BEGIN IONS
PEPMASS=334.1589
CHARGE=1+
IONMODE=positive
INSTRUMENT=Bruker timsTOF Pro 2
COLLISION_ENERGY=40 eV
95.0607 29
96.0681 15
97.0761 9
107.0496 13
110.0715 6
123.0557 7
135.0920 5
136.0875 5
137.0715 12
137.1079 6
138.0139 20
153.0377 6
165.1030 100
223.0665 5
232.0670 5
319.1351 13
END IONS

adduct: [M+H]+
neutral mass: 333.1511
candidate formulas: C17H23N3O2S (+1.6 ppm), C19H24ClNO2 (+6.2 ppm), C19H21F2NO2 (-7.2 ppm), C9H22ClF2N7O2 (+7.4 ppm), C14H25Cl2N5 (+8.8 ppm); 45 CHNOPSFCl formulas within 10 ppm
formula: C17H23N3O2S
precursor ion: C17H24N3O2S+
fragments: 319.1351 C16H21N3O2S+, 165.1030 C9H13N2O+, 137.0715 C7H9N2O+, 96.0681 C5H8N2+, 95.0607 C5H7N2+
name: (2S,3S)-N-[(4-methanesulfinylphenyl)methyl]-2-(1-methyl-1H-imidazol-2-yl)oxan-3-amine
smiles: Cn1ccnc1C1OCCCC1NCc1ccc(S(C)=O)cc1
